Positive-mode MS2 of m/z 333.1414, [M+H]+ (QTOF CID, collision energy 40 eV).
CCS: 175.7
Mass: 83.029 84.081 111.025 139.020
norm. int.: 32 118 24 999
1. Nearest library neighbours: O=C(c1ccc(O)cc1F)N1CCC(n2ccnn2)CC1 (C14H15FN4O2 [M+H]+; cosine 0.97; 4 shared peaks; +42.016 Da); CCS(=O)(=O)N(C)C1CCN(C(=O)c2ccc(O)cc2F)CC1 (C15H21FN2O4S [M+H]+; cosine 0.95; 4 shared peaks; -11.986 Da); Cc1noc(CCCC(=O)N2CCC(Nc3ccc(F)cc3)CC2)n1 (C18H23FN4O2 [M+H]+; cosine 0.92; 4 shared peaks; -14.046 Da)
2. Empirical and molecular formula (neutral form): C18H18F2N2O2
3. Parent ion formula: C18H19F2N2O2+
4. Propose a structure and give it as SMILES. O=C(c1ccc(O)cc1F)N1CCC(Nc2ccc(F)cc2)CC1
